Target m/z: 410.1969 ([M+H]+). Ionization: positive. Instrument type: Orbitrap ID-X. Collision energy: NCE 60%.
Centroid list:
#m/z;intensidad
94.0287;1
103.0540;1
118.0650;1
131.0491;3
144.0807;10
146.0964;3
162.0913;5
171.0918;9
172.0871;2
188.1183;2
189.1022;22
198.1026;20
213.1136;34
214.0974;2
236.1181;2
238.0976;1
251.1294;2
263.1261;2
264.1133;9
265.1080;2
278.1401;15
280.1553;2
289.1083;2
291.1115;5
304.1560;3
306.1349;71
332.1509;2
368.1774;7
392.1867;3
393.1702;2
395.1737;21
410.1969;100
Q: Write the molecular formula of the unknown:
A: C25H23N5O
Q: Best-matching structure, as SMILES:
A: CCc1ccc2nc(Nc3ncc4c(n3)CC(c3ccccc3)CC4=O)nc(C)c2c1
